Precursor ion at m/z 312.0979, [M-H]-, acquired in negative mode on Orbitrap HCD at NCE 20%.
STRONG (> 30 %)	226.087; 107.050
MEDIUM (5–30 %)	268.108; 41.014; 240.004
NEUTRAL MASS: 313.1063
FORMULA: C16H15N3O4
FRAGMENTS: 268.108 C15H14N3O2-; 107.050 C7H7O-; 41.014 CHN2-
CLASS: Phenylpropanoids and polyketides > Depsides and depsidones
GROUPS: carboxylic acid; ester; guanidine; benzene ring
SMILES: NC(N)=Nc1ccc(C(=O)Oc2ccc(CC(=O)O)cc2)cc1
